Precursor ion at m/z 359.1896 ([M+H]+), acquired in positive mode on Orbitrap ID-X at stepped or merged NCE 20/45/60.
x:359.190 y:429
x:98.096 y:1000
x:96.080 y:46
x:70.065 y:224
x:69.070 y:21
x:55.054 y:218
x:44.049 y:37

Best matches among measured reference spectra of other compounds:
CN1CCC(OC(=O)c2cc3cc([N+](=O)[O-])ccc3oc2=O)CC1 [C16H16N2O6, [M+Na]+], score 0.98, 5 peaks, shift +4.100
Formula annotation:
C19H26N4OS
2D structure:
Cc1nc2ccc(C(=O)NC3CCN(C4CCN(C)CC4)C3)cc2s1
